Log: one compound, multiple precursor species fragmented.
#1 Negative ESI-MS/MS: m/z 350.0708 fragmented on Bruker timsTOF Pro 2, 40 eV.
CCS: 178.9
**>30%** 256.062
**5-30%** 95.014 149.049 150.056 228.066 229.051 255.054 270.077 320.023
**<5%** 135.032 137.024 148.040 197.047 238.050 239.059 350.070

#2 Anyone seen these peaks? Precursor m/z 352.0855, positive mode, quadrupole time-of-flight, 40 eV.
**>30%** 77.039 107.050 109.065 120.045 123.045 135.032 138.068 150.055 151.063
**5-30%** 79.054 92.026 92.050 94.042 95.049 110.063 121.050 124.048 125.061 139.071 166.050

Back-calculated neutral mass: 351.0781 from 350.0708 as [M-H]-; 351.0782 from 352.0855 as [M+H]+.
{"formula": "C16H17NO6S", "fragments": "from the [M-H]- precursor, 320.023 C14H10NO6S-, 150.056 C8H8NO2-, 149.049 C8H7NO2-", "smiles": "COC(=O)c1cccc(NS(=O)(=O)c2cc(OC)ccc2OC)c1"}
